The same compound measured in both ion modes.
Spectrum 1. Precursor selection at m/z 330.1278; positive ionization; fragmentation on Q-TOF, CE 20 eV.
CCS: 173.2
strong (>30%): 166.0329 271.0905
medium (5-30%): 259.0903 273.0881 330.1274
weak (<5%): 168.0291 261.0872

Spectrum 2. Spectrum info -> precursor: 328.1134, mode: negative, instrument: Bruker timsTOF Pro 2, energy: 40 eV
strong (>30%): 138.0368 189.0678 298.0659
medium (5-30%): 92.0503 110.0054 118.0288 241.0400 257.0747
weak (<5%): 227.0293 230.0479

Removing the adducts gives 329.1205 from 330.1278 as [M+H]+, 329.1207 from 328.1134 as [M-H]-.
FORMULA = C17H19N3O2S
FRAGMENTS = from the [M+H]+ precursor, 271.0905 C15H15N2OS+; 259.0903 C14H15N2OS+; 166.0329 C8H8NOS+
SMILES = c1cc(NC(=O)c2ccc(SCC)nc2)ccc1CNC(C)=O
